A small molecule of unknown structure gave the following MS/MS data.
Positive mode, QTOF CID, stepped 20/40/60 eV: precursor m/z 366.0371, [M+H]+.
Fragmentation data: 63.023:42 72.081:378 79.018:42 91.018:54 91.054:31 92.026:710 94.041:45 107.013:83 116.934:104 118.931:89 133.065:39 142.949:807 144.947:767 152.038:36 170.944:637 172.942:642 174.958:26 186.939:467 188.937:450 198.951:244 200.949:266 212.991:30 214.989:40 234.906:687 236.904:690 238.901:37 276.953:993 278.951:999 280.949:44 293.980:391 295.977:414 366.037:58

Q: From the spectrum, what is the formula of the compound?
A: C13H20BrNO4S
Q: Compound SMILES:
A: CCCOc1cc(S(=O)(=O)NC(CC)CO)ccc1Br
